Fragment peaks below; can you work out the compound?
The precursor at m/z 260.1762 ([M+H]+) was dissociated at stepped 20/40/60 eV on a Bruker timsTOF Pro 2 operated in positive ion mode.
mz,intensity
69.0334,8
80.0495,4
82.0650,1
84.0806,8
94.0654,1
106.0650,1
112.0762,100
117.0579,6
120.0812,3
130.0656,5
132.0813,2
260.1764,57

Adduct [M+H]+ -> M = 260.1762 - 1.0073 = 259.1689 Da
Considering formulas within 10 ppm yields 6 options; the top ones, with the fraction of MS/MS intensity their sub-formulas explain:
C15H21N3O +1.8 ppm, 93%
C12H22FN3O2 -2.6 ppm, 82%
C13H26NO2P -4.6 ppm, 82%
C14H26ClNO -5.3 ppm, 78%
C8H18FN9 +7.7 ppm, 16%
We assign C15H21N3O, which fits the MS/MS peaks best (+1.8 ppm; RDBE = 7).
Breaking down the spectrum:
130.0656 C9H8N+, loss of C6H14N2O
117.0579 C8H7N+, loss of C7H15N2O
112.0762 C6H10NO+, loss of C9H12N2
84.0806 C5H10N+, loss of C10H12N2O
80.0495 C5H6N+, loss of C10H16N2O
69.0334 C4H5O+, loss of C11H17N3
Fragment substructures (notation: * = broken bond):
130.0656 *CCCC(*)c1cccnc1
117.0579 *CCC(*)c1cccnc1
112.0762 *CCN1CCCC1=O
84.0806 *CN1CCCC1*
What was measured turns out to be O=C1CCCN1CCN1CCCC1c1cccnc1, i.e. C15H21N3O.
